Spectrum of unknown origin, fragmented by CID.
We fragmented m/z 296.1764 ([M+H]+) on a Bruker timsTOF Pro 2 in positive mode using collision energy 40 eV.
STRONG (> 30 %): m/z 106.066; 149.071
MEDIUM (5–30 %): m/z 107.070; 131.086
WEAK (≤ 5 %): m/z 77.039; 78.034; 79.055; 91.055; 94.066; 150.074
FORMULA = C18H21N3O
SMILES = Cc1ccncc1CNC(=O)NCC1CC1c1ccccc1
NAME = 1-[(4-methylpyridin-3-yl)methyl]-3-{[(1R,2R)-2-phenylcyclopropyl]methyl}urea
